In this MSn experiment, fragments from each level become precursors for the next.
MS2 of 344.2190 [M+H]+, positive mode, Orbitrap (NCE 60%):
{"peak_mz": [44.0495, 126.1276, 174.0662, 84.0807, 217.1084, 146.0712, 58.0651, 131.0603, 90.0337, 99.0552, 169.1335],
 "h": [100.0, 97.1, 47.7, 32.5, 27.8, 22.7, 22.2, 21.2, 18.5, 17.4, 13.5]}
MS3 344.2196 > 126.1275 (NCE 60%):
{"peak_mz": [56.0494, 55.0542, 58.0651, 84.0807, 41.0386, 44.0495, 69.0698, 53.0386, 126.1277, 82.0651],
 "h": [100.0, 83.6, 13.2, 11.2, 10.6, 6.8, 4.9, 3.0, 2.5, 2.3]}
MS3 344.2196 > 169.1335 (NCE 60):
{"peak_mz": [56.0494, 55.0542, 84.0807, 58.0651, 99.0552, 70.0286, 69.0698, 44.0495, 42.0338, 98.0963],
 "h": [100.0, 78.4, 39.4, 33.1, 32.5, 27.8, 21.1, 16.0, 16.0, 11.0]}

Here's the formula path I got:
C17H26N7O+ -(C9H10N6O)-> C8H16N+
C17H26N7O+ -(C8H9N5)-> C9H17N2O+
- Determine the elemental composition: C17H25N7O
- Compound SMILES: Cc1nnnn1-c1cccc(NC(=O)NCCN2CCC(C)CC2)c1
